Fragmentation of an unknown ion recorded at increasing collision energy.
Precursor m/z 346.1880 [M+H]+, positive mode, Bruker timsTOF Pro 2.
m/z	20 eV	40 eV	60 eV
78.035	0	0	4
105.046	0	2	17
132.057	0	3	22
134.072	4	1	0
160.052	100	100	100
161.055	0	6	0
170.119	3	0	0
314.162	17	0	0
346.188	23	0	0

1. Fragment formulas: 314.162 C16H20N5O2+; 160.052 C8H6N3O+; 132.057 C7H6N3+
2. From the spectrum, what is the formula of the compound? C17H23N5O3
3. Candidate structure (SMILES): COC(=O)N1CCC(C(C)NC(=O)c2cnn3ccc(C)nc23)CC1
